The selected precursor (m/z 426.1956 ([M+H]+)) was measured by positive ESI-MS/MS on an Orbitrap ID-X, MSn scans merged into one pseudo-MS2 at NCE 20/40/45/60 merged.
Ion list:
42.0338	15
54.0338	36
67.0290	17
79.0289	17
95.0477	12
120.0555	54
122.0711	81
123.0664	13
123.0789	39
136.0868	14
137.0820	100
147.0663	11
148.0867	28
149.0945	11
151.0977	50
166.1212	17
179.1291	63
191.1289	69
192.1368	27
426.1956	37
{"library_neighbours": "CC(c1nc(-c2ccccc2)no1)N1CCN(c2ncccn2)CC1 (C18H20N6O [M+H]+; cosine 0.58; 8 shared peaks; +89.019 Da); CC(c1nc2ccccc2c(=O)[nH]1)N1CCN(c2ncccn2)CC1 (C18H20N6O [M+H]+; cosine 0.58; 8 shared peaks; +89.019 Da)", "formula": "C22H27N5O2S", "groups": "sulfonamide, benzene ring, piperazine", "smiles": "CCN(CC)c1ccc(N2CCN(S(=O)(=O)c3ccc4ccccc4c3)CC2)nn1"}
